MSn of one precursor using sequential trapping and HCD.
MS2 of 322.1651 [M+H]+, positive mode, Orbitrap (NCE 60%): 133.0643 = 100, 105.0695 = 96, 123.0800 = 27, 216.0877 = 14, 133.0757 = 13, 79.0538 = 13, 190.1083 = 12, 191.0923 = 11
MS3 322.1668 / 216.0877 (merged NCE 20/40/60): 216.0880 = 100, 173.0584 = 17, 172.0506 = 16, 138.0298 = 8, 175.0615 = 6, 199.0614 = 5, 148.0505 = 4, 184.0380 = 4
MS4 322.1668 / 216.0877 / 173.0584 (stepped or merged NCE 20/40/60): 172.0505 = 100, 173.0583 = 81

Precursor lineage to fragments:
C18H20N5O+, minus C8H10 gives C10H10N5O+, minus CH3N2 gives C9H7N3O+
What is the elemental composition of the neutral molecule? C18H19N5O
Which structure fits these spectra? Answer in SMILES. Cc1ccc(C)c(C(=O)Nc2cnc(-n3nc(C)cc3C)nc2)c1
